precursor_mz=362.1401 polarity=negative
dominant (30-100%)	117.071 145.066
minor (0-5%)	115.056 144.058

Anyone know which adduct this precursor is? [M-H]-. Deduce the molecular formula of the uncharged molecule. C22H21NO4. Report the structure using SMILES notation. Cc1cc2cc(C(=O)N3CC(C(=O)O)C(c4ccccc4)C3)oc2cc1C. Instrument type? Bruker timsTOF Pro 2. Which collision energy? 40 eV. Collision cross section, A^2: 202.3.
